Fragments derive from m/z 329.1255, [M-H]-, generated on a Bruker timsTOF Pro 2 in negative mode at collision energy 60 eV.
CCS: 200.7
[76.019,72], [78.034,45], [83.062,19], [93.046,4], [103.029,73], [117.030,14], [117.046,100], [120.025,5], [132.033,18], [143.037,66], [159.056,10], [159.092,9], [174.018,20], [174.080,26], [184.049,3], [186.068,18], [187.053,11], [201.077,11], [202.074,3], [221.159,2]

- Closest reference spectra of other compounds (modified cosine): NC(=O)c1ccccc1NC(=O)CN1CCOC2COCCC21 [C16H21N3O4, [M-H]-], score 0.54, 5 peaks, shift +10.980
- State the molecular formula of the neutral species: C16H18N4O4
- Output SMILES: C1CC1c1noc(C(NC(=O)c2cncc(C(=O)O)c2)C(C)C)n1
